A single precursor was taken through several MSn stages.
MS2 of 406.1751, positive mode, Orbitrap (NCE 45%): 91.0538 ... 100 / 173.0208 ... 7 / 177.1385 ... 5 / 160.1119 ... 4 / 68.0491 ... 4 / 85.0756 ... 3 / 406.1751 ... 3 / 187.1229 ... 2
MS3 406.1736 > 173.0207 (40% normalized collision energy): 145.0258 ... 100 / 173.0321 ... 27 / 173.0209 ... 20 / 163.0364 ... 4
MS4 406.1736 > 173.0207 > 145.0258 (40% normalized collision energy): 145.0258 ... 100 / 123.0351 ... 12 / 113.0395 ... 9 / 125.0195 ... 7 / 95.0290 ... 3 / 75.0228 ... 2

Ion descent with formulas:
C21H23F3N3O2+ -(C13H19N3O)-> C8H4F3O+ -(CO)-> C7H4F3+
1. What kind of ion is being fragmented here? [M+H]+
2. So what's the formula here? C21H22F3N3O2
3. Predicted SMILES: O=C(CNC(=O)c1cccc(C(F)(F)F)c1)NC1CCN(Cc2ccccc2)C1
